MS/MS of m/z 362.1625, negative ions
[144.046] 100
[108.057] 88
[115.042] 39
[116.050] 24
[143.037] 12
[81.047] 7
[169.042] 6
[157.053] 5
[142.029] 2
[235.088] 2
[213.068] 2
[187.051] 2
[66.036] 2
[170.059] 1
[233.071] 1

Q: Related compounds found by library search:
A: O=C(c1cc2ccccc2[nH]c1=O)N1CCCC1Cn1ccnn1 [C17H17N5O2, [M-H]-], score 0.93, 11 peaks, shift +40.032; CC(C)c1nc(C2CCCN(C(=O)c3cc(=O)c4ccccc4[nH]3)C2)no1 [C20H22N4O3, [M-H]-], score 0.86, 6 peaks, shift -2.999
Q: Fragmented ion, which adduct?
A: [M-H]-
Q: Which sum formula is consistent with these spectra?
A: C20H21N5O2
Q: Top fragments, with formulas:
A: 169.042 C10H5N2O-; 144.046 C9H6NO-; 116.050 C8H6N-; 115.042 C8H5N-; 108.057 C5H6N3-
Q: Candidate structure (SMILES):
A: O=C(c1cc2ccccc2[nH]c1=O)N1CCCC1Cn1cc(C2CC2)nn1
Q: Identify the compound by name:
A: 3-[(2S)-2-[(4-cyclopropyl-1H-1,2,3-triazol-1-yl)methyl]pyrrolidine-1-carbonyl]-1,2-dihydroquinolin-2-one
Q: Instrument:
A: Bruker timsTOF Pro 2
Q: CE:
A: 60 eV
Q: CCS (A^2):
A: 189.0
